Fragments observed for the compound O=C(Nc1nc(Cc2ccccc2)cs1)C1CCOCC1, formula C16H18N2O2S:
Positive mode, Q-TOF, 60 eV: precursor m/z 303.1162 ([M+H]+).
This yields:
strong (>30%): 113.0171
medium (5-30%): 67.0541 69.0446 70.9948 86.0056 91.0545
weak (<5%): 191.0641
Ion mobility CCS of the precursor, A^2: 171.8
